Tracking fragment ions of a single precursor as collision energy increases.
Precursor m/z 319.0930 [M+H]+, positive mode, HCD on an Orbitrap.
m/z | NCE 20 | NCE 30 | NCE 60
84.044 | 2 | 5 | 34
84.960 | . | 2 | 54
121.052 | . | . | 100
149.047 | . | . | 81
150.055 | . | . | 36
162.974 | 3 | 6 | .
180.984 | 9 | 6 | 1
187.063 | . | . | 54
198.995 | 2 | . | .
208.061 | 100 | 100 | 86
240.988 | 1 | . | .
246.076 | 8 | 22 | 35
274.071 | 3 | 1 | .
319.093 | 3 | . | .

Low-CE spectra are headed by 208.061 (C10H10NO4+); high-CE spectra are headed by 121.052 (C7H7NO+).
FORMULA: C15H14N2O6
SMILES: O=C(O)COc1cccc2c1CN(C1CCC(=O)NC1=O)C2=O
